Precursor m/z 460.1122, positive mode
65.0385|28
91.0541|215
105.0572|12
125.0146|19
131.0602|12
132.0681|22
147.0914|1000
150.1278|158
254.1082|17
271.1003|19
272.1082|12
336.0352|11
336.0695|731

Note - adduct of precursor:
[M+NH4]+
Which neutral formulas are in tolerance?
C15H22O13S (+0.6 ppm), C19H23ClN2O4S2 (-0.9 ppm), C18H12F2N8O2S (+2.7 ppm), C14H23ClF3O8P (+2.8 ppm); 174 CHNOPSFCl formulas within 5 ppm
Which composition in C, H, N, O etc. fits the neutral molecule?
C19H23ClN2O4S2
Major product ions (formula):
147.0914 C9H11N2+; 91.0541 C7H7+
Please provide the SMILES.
CCCS(=O)(=O)N1CCCc2cc(NS(=O)(=O)Cc3ccccc3Cl)ccc21
MS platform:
Orbitrap ID-X, MSn scans merged into one pseudo-MS2
CE:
stepped or merged NCE 15/20/40/60
